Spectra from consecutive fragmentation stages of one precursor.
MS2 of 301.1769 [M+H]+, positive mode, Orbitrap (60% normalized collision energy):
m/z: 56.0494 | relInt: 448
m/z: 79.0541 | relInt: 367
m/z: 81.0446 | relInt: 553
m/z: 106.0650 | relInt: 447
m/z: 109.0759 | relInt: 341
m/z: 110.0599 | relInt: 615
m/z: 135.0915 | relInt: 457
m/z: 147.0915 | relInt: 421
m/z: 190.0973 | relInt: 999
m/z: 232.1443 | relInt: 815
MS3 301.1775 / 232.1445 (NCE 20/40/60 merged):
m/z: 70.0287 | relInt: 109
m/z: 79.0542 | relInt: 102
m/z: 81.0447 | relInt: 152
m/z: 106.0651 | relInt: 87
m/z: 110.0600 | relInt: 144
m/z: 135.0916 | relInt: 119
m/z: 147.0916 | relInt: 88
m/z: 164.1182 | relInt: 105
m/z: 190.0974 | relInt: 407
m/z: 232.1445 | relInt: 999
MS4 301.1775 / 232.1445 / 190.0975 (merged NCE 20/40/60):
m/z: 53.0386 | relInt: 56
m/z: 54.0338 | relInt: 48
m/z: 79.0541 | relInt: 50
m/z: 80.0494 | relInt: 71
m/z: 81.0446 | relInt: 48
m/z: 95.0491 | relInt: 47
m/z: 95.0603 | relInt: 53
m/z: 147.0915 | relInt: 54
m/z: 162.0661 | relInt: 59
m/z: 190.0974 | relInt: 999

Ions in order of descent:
C15H21N6O+, minus C2H3N3 gives C13H18N3O+, minus C3H6 gives C10H12N3O+
Deduce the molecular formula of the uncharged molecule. C15H20N6O
Resolved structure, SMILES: O=C(CCCn1cncn1)N1CCn2nc(C3CC3)cc2C1
